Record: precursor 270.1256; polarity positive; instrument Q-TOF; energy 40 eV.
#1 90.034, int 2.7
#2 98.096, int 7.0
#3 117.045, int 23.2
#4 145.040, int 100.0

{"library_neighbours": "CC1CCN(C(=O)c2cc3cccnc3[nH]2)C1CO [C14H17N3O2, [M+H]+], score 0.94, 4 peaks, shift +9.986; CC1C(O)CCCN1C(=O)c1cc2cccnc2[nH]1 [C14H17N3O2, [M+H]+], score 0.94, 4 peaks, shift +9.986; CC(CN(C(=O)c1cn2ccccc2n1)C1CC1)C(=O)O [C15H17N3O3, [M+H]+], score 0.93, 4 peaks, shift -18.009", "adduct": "[M+H-NH3]+", "formula": "C15H18N4O2", "groups": "amide, pyridine, piperidine", "smiles": "[nH]1c(C(=O)N2CCC(C)CC2C(N)=O)cc2cccnc12"}
